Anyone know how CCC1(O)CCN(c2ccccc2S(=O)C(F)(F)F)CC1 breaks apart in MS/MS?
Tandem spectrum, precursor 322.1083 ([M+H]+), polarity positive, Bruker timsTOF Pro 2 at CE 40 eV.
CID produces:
strong (>30%): 153.025
medium (5-30%): 218.100 136.022
weak (<5%): 123.014
